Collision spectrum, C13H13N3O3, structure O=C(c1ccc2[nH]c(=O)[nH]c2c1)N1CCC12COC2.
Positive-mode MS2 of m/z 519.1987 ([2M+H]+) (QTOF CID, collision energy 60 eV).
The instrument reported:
{260.1041, 77}  {232.0720, 479}  {214.0975, 106}  {202.0623, 784}  {191.0727, 34}  {161.0346, 999}  {159.0579, 66}  {133.0409, 84}
